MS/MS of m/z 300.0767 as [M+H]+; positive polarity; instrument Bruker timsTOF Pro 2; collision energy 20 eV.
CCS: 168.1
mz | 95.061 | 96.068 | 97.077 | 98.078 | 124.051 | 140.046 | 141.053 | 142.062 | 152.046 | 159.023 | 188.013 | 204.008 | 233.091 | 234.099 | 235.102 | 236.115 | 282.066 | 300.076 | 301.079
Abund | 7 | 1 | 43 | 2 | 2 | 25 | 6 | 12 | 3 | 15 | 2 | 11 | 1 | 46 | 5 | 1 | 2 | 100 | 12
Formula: C10H13N5O4S
Groups: carboxylic acid; aniline nitrogen; sulfonamide; pyrazole
Name: 3-(3,5-dimethyl-1H-pyrazole-4-sulfonamido)-1-methyl-1H-pyrazole-5-carboxylic acid
Smiles: Cc1n[nH]c(C)c1S(=O)(=O)Nc1cc(C(=O)O)n(C)n1
